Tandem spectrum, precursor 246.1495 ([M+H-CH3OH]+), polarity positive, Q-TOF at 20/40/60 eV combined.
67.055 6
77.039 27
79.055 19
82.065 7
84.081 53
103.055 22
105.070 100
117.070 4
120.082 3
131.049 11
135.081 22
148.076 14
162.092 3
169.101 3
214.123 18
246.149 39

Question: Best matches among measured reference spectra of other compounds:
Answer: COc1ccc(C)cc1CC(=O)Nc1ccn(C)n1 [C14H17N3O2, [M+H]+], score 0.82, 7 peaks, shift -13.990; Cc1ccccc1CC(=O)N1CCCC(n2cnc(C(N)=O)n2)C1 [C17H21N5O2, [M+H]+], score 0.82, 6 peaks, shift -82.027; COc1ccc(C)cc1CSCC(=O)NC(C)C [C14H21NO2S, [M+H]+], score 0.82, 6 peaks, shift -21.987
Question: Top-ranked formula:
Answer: C16H23NO3
Question: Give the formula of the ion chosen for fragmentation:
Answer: C15H20NO2+
Question: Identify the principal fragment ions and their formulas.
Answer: 214.123 C14H16NO+, 148.076 C9H10NO+, 135.081 C9H11O+, 105.070 C8H9+, 103.055 C8H7+, 84.081 C5H10N+, 79.055 C6H7+, 77.039 C6H5+
Question: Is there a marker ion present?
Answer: 77.039 = phenyl
Question: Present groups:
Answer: amide, methoxy, benzene ring
Question: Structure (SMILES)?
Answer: COCc1cccc(CC(=O)NC2CCC2COC)c1
